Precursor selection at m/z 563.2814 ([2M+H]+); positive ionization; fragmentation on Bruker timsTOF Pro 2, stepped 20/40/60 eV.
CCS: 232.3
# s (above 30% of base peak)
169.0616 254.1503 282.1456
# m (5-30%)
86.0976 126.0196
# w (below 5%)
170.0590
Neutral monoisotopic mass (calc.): 281.1376
Formula: C13H19N3O4
Which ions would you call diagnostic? 86.0976 = leucine/isoleucine immonium
Title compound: 4-(3-methoxy-1,2-oxazole-5-carbonyl)-3-(2-methylpropyl)piperazin-2-one
Structure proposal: COc1cc(C(=O)N2CCNC(=O)C2CC(C)C)on1
